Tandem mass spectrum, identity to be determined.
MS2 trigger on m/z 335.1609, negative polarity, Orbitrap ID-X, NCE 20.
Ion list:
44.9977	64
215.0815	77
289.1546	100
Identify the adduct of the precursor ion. [M+HCOO]-. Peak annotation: 289.1546 C16H21N2O3-; 215.0815 C12H11N2O2-; 44.9977 CHO2-. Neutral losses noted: CH2O2 (formic acid from the adduct) to 289.1546. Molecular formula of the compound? C16H22N2O3. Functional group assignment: alcohol; carbamate; benzene ring; indole. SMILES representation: CC(C)(C)OC(=O)NC(CO)Cc1c[nH]c2ccccc12. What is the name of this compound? Boc-d-tryptophanol.
